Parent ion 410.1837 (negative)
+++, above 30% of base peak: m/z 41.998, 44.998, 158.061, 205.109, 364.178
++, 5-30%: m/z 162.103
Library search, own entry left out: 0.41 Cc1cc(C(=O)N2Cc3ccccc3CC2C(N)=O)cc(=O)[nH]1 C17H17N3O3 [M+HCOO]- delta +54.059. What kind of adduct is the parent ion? [M+HCOO]-. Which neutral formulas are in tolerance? C20H23N5O2 (+0.9 ppm), C16H28FNO7 (+1.4 ppm), C12H27N7O4S (+2.7 ppm), C9H26ClF2N9O2 (-3.0 ppm); 22 CHNOPSFCl formulas within 5 ppm. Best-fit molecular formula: C20H23N5O2. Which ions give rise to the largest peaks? 364.178 C20H22N5O2-, 205.109 C10H13N4O-, 162.103 C9H12N3-, 158.061 C10H8NO-, 41.998 CNO-. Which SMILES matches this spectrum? O=C(Nc1ccc(N2CCCC2)nc1)NC1CC(=O)N(c2ccccc2)C1. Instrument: Orbitrap ID-X. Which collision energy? 20% (normalized).
